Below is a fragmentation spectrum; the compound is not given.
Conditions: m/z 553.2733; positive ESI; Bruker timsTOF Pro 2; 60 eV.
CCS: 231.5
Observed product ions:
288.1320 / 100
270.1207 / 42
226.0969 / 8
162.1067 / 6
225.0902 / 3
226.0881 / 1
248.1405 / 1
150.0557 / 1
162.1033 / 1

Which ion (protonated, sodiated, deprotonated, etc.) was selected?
[2M+Na]+
Candidate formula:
C13H19N3O3
Structure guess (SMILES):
COCC1(C(N)=O)CCCN1C(=O)c1ccn(C)c1
